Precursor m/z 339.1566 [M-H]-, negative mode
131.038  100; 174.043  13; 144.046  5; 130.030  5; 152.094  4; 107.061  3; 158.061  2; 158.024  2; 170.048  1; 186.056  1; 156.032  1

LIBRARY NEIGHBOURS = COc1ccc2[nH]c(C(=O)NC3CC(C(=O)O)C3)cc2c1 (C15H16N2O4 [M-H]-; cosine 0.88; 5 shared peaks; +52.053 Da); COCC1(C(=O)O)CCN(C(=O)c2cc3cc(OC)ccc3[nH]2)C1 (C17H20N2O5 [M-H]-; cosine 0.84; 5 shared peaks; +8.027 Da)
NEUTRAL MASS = 340.1648
CANDIDATE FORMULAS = C16H24N2O6 (+1.3 ppm), C17H20N6O2 (-2.6 ppm), C15H19F3N6 (+4.5 ppm); 46 CHNOPSFCl formulas within 10 ppm
FORMULA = C17H20N6O2
PRECURSOR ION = C17H19N6O2-
SMILES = CCOc1ccc2cc(C(=O)N3CCCC(c4nnn[nH]4)C3)[nH]c2c1
INSTRUMENT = Bruker timsTOF Pro 2
COLLISION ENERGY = 60 eV
CCS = 185.9
